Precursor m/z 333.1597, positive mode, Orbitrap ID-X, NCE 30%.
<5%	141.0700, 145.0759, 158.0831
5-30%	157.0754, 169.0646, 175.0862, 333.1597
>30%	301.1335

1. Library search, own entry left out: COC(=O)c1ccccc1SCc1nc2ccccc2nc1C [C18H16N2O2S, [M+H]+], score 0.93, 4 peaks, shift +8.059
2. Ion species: [M+H]+
3. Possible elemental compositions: C21H20N2O2 (-0.2 ppm), C13H22ClFN6O (-1.0 ppm), C14H20N8S (-2.2 ppm), C11H26F2N4OS2 (+2.4 ppm), C8H25ClN8O2S (+4.4 ppm); 24 CHNOPSFCl formulas within 5 ppm
4. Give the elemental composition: C21H20N2O2
5. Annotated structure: COCc1nc2ccccc2n1CCOc1cccc2ccccc12
